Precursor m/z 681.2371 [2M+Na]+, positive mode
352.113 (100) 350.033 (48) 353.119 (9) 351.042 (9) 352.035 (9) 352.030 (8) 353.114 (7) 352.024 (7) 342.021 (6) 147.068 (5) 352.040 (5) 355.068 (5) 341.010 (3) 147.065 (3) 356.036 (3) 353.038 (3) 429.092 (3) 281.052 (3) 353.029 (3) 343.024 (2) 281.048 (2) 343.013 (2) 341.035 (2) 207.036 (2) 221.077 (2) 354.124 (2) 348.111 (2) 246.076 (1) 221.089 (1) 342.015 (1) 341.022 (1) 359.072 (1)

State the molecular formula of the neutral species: C16H18F3NO3
What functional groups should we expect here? amide, benzene ring, trifluoromethyl
What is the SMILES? c1(OC(F)(F)F)ccccc1C1CC1C(=O)NCC1CCOC1
MS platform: Bruker timsTOF Pro 2
Collision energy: 40 eV
Collision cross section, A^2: 241.0
